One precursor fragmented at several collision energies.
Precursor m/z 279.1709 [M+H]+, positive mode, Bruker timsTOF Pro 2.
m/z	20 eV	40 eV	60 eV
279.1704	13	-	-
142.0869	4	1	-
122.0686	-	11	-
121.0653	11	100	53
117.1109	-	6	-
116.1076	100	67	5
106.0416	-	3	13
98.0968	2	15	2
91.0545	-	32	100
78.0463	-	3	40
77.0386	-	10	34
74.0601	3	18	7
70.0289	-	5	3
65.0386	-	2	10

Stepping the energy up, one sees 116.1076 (C6H14NO+) lose its lead to 91.0545 (C7H7+).
- Suggest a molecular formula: C15H22N2O3
- Annotation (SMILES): CCC1CN(C(=O)NCc2cccc(OC)c2)CCO1
